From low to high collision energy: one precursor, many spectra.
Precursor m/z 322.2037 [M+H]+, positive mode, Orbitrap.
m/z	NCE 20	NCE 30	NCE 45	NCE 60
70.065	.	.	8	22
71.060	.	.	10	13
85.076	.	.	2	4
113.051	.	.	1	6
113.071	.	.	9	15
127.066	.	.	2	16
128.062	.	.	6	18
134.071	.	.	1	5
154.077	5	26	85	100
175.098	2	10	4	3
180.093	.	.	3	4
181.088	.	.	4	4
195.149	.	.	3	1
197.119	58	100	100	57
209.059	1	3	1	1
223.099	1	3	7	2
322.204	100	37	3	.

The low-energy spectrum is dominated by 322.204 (C16H25FN5O+), the high-energy spectrum by 154.077 (C7H9FN3+).
FRAGMENTS: 197.119 C9H14FN4+, 175.098 C9H11N4+, 154.077 C7H9FN3+, 128.062 C5H7FN3+, 113.071 C5H9N2O+, 71.060 C3H7N2+, 70.065 C4H8N+
FORMULA: C16H24FN5O
SMILES: Cc1ncnc(N2CCN(C(=O)NC3CCCCC3)CC2)c1F
